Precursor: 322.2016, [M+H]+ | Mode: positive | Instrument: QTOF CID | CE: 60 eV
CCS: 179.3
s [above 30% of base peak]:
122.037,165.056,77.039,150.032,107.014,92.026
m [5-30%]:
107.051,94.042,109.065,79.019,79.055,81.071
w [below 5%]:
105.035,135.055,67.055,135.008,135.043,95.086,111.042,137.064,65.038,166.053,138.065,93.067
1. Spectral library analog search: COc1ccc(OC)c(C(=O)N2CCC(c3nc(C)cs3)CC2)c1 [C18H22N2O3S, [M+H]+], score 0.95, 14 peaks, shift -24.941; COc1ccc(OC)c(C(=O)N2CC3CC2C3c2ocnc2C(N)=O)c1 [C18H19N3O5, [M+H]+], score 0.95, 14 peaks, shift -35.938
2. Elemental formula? C18H27NO4
3. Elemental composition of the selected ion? C18H28NO4+
4. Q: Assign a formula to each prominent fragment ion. 165.056 C9H9O3+, 122.037 C7H6O2+, 77.039 C6H5+
5. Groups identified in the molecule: amide, alcohol, methoxy, benzene ring
6. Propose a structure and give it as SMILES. COc1ccc(OC)cc1C(=O)NCC(C)(O)C1CCCCC1
